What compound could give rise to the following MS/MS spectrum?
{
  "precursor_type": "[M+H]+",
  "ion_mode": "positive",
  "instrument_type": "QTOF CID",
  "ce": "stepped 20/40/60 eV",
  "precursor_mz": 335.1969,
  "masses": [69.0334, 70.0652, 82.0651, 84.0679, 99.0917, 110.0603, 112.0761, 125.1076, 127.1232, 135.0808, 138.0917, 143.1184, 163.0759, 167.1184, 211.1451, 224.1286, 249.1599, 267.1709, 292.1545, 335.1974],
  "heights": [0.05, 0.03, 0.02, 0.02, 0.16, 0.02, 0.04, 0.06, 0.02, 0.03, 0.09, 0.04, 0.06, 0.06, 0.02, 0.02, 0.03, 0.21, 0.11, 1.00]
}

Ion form [M+H]+; neutral M computed as 335.1969 - 1.0073 = 334.1896.
Of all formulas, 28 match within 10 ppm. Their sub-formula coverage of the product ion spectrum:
C18H26N2O4 +1.1 ppm, 98%
C13H27ClN6O2 +3.7 ppm, 87%
C12H27N6O3P +4.2 ppm, 92%
Formula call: C18H26N2O4 | +1.1 ppm | RDBE 7
MS2 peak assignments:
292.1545 C16H22NO4+, loss of C2H5N
267.1709 C14H23N2O3+, loss of C4H4O
167.1184 C9H15N2O+, loss of C9H12O3
163.0759 C10H11O2+, loss of C8H16N2O2
138.0917 C8H12NO+, loss of C10H15NO3
125.1076 C7H13N2+, loss of C11H14O4
112.0761 C6H10NO+, loss of C12H17NO3
99.0917 C5H11N2+, loss of C13H16O4
69.0334 C4H5O+, loss of C14H22N2O3
Substructure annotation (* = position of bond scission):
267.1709 *N1CCN(CC(O)COc2ccc(OC)cc2)CC1
167.1184 *CN1CCN(C(=O)C2CC2)CC1
163.0759 *CC(*)COc1ccc(OC)cc1
138.0917 *CCN(CC*)C(=O)C1CC1
Answer: 1-(4-cyclopropanecarbonylpiperazin-1-yl)-3-(4-methoxyphenoxy)propan-2-ol; C18H26N2O4; N1(C(=O)C2CC2)CCN(CC(O)COc2ccc(OC)cc2)CC1
